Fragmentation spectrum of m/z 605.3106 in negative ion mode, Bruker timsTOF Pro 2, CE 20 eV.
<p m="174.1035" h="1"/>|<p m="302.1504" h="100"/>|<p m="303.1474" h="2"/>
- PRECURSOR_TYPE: [2M-H]-
- Top-ranked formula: C16H21N3O3
- Note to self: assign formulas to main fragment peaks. 302.1504 C16H20N3O3-
- Best-matching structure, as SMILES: c1ccc2c(c1)[nH]c(=O)n2CC(=O)NC1CCC(CO)CC1
